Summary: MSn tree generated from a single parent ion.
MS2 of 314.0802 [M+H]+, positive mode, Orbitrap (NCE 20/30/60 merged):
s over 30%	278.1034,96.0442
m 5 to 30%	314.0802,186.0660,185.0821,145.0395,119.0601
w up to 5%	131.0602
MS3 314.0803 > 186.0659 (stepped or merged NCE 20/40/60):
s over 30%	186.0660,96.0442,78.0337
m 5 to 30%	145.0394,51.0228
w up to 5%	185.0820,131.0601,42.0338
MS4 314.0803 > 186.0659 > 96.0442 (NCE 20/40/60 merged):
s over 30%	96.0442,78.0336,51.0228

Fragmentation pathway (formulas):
C15H13ClN5O+ -(C5H5ClN2)-> C10H8N3O+
Formula	C15H12ClN5O
Smiles	Cc1c(C(=O)Nc2cccnc2Cl)cnn1-c1ccccn1
